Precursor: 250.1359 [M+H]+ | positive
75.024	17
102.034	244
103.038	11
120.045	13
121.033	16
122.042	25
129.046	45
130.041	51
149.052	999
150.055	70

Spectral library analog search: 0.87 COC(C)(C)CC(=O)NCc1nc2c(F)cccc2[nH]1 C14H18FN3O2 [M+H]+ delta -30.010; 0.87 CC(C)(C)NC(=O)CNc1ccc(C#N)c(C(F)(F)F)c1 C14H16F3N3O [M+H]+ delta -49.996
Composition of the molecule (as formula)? C13H16FN3O
Compound: N-(butan-2-yl)-2-[(4-cyano-2-fluorophenyl)amino]acetamide
Write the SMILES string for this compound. CCC(C)NC(=O)CNc1ccc(C#N)cc1F
MS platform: Bruker timsTOF Pro 2
Which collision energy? 40 eV
